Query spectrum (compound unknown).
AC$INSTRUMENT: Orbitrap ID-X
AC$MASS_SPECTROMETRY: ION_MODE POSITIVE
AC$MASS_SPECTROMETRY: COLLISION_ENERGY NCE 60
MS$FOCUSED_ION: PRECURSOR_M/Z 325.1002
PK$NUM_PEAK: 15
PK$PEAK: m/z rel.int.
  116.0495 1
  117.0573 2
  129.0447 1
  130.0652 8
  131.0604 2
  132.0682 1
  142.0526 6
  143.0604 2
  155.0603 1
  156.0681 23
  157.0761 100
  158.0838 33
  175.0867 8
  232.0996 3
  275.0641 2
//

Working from [M+H]+: M = 325.1002 - 1.0073 = 324.0929 Da.
Of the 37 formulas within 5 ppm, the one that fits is C18H16N2O2S (-1.0 ppm, RDBE 12).
Candidate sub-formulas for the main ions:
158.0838 C10H10N2+, loss of C8H7O2S
157.0761 C10H9N2+, loss of C8H8O2S
156.0681 C10H8N2+, loss of C8H9O2S
142.0526 C9H6N2+, loss of C9H11O2S
Substructures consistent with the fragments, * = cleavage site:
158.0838 *Cc1nc2ccccc2nc1C
157.0761 *Cc1nc2ccccc2nc1C
156.0681 *Cc1nc2ccccc2nc1C
142.0526 *c1nc2ccccc2nc1C
Pretty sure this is COC(=O)c1ccccc1SCc1nc2ccccc2nc1C - formula checks out as C18H16N2O2S.
